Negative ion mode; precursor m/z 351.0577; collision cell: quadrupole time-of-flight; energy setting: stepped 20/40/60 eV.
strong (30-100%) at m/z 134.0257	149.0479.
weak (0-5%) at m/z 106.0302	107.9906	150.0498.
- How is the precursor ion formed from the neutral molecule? [M-H]-
- Possible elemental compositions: C16H17ClN2O3S (+0.4 ppm), C11H14F2N4O5S (-0.9 ppm), C8H21ClN4O5S2 (+2.2 ppm), C10H12F3N6O3P (-3.1 ppm), C9H13F5N4O3S (+6.0 ppm); 136 CHNOPSFCl formulas within 10 ppm
- Molecular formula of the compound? C16H17ClN2O3S
- Formula, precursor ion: C16H16ClN2O3S-
- Main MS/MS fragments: 134.0257 C7H4NO2-
- What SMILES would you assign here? CC(=O)Nc1ccc(OCC(=O)N(C)Cc2ccc(Cl)s2)cc1
- Title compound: N-[(5-chlorothiophen-2-yl)methyl]-2-(4-acetamidophenoxy)-N-methylacetamide
